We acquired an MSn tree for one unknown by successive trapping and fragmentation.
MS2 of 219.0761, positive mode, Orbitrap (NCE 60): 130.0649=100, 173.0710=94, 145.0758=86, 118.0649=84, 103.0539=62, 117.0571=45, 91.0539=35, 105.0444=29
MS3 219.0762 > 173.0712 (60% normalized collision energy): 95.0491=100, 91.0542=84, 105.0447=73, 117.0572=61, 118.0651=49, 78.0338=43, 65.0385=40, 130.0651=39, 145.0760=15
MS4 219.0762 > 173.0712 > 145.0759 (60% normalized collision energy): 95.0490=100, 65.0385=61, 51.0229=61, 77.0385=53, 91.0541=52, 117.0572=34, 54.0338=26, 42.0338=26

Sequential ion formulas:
C11H11N2O3+ -(CH2O2)-> C10H9N2O+ -(CO)-> C9H9N2+
Note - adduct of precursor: [M+H]+
Empirical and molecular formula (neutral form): C11H10N2O3
Report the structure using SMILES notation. Cc1c[nH]c(=O)n1-c1cccc(C(=O)O)c1
